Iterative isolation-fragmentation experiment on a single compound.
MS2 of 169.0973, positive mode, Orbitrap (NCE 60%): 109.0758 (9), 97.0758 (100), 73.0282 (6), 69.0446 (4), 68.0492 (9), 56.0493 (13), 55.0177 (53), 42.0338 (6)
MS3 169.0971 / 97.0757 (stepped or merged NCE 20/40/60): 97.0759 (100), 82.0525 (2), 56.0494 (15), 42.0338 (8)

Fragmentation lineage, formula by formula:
C8H13N2O2+, minus C3H4O2 gives C5H9N2+
adduct	[M+H]+
formula	C8H12N2O2
name	3-(3,5-dimethyl-1H-pyrazol-1-yl)propanoic acid
smiles	Cc1cc(C)n(CCC(=O)O)n1
